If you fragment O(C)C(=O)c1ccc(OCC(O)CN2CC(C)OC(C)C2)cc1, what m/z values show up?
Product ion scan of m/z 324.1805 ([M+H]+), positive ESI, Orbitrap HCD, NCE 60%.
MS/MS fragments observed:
large [over 30%]: m/z 70.0647	91.0539	98.0961	128.1066
medium [5 to 30%]: m/z 42.0336	56.0492	59.0488	72.0803	81.0697	84.0804	86.0597	96.0803	110.0961	114.0912	130.1231
